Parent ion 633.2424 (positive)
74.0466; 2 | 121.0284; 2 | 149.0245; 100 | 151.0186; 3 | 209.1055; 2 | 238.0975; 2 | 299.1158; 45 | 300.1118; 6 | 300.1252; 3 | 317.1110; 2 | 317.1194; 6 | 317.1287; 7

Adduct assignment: [2M+H]+. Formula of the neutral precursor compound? C15H16N4O4. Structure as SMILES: O=C(O)c1ccc(C(=O)N2CCCC(c3nc(=O)[nH][nH]3)C2)cc1. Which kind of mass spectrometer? Bruker timsTOF Pro 2. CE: 60 eV. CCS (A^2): 245.6.
